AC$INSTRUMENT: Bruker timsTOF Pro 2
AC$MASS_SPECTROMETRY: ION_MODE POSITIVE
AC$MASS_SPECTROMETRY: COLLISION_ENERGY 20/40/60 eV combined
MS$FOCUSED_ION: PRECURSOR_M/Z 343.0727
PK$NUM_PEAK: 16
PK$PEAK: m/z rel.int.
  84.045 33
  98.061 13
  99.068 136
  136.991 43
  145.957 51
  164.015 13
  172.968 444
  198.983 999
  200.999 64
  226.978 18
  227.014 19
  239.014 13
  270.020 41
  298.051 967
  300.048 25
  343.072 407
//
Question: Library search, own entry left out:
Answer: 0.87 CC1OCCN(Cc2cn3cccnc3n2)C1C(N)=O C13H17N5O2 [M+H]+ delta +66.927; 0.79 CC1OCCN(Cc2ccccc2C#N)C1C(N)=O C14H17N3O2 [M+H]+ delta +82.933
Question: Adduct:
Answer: [M+H]+
Question: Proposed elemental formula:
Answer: C14H16Cl2N4O2
Question: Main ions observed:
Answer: 298.051 C13H14Cl2N3O+, 200.999 C8H7Cl2N2+, 198.983 C8H5Cl2N2+
Question: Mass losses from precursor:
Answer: CH3NO (formamide (or NH3 + CO)) to 298.051
Question: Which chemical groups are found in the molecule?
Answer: amide, tertiary amine, pyridine, morpholine, imidazole, aryl chloride
Question: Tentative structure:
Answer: CC1OCCN(Cc2cn3cc(Cl)cc(Cl)c3n2)C1C(N)=O
Question: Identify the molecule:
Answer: (2R,3S)-4-({6,8-dichloroimidazo[1,2-a]pyridin-2-yl}methyl)-2-methylmorpholine-3-carboxamide
